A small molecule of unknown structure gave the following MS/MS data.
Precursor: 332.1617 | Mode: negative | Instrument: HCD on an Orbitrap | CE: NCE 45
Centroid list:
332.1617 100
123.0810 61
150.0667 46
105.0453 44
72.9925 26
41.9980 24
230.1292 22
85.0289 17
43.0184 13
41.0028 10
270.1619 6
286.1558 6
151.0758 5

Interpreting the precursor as [M-H]- gives M = 332.1617 + 1.0073, i.e. 333.1690 Da.
The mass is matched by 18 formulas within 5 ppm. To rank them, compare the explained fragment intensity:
C17H23N3O4 +0.4 ppm, 100%
C11H24N7O3P +3.5 ppm, 98%
C10H20FN9O3 +5.0 ppm, 96%
Checked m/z 270.1619 again - fits C16H20N3O- under C17H23N3O4, nothing fits under C11H24N7O3P.
Most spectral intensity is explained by C17H23N3O4; it sits at +0.4 ppm with RDBE 8.
MS2 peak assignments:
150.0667 C7H8N3O-, loss of C10H14O3
123.0810 C8H11O-, loss of C9H11N3O3
105.0453 C6H5N2-, loss of C11H17NO4
72.9925 C2HO3-, loss of C15H21N3O
41.9980 CNO-, loss of C16H22N2O3; cyanate
Conclusion: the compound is O=C(O)C1CCC(C2CCN(C(=O)c3cnc4n3CCC4)CC2)O1, formula C17H23N3O4.
